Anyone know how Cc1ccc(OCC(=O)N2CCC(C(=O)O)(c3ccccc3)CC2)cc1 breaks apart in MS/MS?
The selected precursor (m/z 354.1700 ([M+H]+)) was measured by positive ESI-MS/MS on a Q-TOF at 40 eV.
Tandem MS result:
Intense (> 30 %): [121.065 [C8H9O+] 187.100 [C12H13NO+]]
Moderate (5–30 %): [91.054 [C7H7+] 143.086 [C11H11+] 158.097 [C11H12N+] 159.104 [C11H13N+] 160.112 [C11H14N+] 218.118 [C13H16NO2+]]
